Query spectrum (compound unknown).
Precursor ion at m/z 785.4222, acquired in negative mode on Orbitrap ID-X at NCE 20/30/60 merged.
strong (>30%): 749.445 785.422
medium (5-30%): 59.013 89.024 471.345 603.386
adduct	[M+Cl]-
precursor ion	C41H66ClO12-
neutral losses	ClH (hydrogen chloride) to 749.445
diagnostic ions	59.013 = acetate or sugar cross-ring ion
formula	C41H66O12
class	Prenol lipids / Triterpenoids
groups	carboxylic acid, alcohol, glycoside
smiles	CC1OC(OC2C(OC3CCC4(C)C(CCC5(C)C4CC=C4C6CC(C)(C)CCC6(C(=O)O)CCC45C)C3(C)CO)OCC(O)C2O)C(O)C(O)C1O
name	alpha-Hederin
